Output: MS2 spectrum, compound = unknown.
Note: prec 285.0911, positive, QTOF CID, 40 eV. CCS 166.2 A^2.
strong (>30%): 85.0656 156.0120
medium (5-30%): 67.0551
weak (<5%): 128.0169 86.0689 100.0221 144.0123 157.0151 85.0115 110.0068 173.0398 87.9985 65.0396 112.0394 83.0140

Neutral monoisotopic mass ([M+H]+): 285.0911 - 1.0073 = 284.0838 Da
Note: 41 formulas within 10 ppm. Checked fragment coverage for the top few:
C11H14FN4O2P -0.1 ppm, 89%
C10H10F2N6O2 +1.7 ppm, 89%
C12H16N2O4S +2.6 ppm, 97%
C13H9FN6O +5.8 ppm, 90%
C9H14F2N2O6 +6.4 ppm, 91%
Chosen: C12H16N2O4S. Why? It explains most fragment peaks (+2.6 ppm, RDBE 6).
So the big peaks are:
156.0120 C6H6NO2S+, loss of C6H11NO2
128.0169 C5H6NOS+, loss of C7H11NO3
100.0221 C4H6NS+, loss of C8H11NO4
85.0656 C5H9O+, loss of C7H8N2O3S
67.0551 C5H7+, loss of C7H10N2O4S
Substructures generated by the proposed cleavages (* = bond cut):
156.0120 *Cc1nc(C)c(C(=O)O)s1
128.0169 *C(=O)c1sc(*)nc1C
100.0221 *c1nc(C)c(*)s1
85.0656 *C1CCCCO1
The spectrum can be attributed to 4-methyl-2-{[(oxan-2-yl)formamido]methyl}-1,3-thiazole-5-carboxylic acid, C12H16N2O4S, Cc1nc(CNC(=O)C2CCCCO2)sc1C(=O)O.
